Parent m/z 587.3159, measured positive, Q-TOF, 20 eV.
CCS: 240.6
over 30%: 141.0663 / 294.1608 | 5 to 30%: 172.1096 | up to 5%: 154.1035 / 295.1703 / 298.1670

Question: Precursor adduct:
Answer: [2M+H]+
Question: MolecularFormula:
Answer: C15H20FN3O2
Question: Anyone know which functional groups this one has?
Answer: amide, lactam, secondary amine, benzene ring, piperazine, aryl fluoride
Question: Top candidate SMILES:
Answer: CC(c1ccccc1F)N(C)C(=O)CN1CCNCC1=O
Question: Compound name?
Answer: N-[1-(2-fluorophenyl)ethyl]-N-methyl-2-(2-oxopiperazin-1-yl)acetamide
